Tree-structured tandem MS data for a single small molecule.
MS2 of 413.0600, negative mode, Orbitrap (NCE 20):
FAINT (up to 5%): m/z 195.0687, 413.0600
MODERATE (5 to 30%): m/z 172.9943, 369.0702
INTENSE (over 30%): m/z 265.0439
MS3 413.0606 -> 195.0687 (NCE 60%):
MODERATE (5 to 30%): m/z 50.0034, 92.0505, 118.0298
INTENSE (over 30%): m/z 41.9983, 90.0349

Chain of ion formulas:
C20H14FN2O5S- -(C7H5FNO4S)-> C13H9NO-
Give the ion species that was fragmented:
[M-H]-
State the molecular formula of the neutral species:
C20H15FN2O5S
Structure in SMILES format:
c1cc(F)ccc1NS(=O)(=O)c1ccc(NC(=O)c2ccccc2C(=O)O)cc1
